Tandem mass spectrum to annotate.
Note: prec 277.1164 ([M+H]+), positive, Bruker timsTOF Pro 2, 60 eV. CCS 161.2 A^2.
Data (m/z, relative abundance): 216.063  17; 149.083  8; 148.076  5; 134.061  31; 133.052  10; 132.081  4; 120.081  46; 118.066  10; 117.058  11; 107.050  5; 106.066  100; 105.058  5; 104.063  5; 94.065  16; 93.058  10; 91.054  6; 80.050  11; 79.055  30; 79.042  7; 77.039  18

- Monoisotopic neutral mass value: 276.1086
- Parent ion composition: C12H16F3N2O2+
- Informative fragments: 77.039 = phenyl
- What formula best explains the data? C12H15F3N2O2
- Does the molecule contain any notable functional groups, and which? amide; aniline nitrogen; benzene ring; trifluoromethyl
- What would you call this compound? 2-{[3-(2,2,2-trifluoroethoxy)phenyl]amino}butanamide
- Structural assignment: c1cc(NC(CC)C(N)=O)cc(OCC(F)(F)F)c1
